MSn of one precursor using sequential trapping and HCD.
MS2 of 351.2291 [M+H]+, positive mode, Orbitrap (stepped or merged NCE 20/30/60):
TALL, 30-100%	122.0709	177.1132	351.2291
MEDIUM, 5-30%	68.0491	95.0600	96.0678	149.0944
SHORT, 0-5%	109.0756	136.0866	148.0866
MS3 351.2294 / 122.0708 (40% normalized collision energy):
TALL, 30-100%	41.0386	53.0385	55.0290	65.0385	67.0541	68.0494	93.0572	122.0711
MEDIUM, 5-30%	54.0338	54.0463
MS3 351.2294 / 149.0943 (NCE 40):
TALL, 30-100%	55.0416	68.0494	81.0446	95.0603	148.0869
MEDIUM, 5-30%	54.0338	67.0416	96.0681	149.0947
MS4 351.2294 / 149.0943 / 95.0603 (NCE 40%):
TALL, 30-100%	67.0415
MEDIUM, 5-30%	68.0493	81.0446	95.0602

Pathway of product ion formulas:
C20H27N6+, minus C14H19N3 gives C6H8N3+
C20H27N6+, minus C12H16N3 gives C8H11N3+
Question: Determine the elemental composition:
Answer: C20H26N6
Question: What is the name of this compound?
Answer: 2-tert-butyl-1-[1-({5H,6H,7H-pyrrolo[2,1-c][1,2,4]triazol-3-yl}methyl)azetidin-3-yl]-1H-1,3-benzodiazole
Question: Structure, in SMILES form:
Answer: CC(C)(C)c1nc2ccccc2n1C1CN(Cc2nnc3n2CCC3)C1
